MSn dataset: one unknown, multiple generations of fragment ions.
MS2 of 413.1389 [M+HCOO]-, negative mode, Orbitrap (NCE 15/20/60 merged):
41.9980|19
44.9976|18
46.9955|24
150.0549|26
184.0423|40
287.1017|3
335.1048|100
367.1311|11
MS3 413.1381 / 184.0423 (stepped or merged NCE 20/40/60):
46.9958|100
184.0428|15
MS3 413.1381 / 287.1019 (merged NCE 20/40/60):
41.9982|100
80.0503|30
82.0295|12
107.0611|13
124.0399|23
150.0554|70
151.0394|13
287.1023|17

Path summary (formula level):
C18H25N2O7S-, minus C3H10O3S gives C15H15N2O4-
FORMULA: C17H24N2O5S
SMILES: COC(=O)C(CCSC)NC(=O)CCNC(=O)c1cccc(OC)c1
NAME: methyl N-((3-methoxyphenyl)carbonyl)-beta-alanylmethioninate
